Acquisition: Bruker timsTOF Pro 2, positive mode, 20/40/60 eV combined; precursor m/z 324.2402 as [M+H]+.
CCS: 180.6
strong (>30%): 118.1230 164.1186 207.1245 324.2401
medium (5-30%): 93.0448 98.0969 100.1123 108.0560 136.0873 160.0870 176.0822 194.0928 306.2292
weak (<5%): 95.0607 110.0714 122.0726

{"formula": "C16H29N5O2", "name": "3-ethyl-3-(2-hydroxy-2-methylpropyl)-1-[1-(1-methyl-1H-pyrazol-4-yl)piperidin-3-yl]urea", "smiles": "CCN(CC(C)(C)O)C(=O)NC1CCCN(c2cnn(C)c2)C1"}
